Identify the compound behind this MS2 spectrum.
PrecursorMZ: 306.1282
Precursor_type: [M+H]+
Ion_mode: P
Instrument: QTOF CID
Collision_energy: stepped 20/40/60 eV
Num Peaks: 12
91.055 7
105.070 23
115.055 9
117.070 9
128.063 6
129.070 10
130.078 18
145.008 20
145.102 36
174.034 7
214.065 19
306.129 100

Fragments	214.065 C8H12N3O2S+, 145.102 C11H13+, 145.008 C4H5N2O2S+, 130.078 C10H10+, 105.070 C8H9+
Diagnostic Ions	91.055 = benzyl/tropylium
Formula	C15H19N3O2S
Smiles	Cc1cccc(C2CCCN2S(=O)(=O)c2ccnn2C)c1
